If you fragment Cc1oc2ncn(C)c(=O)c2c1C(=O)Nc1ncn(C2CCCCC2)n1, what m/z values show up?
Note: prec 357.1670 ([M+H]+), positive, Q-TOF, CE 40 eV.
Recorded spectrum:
339.1576 3 C17H19N6O2+
275.0892 4 C11H11N6O3+
257.0786 7 C11H9N6O2+
209.0564 6
191.0456 100 C9H7N2O3+
150.0191 4
CCS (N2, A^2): 187.5
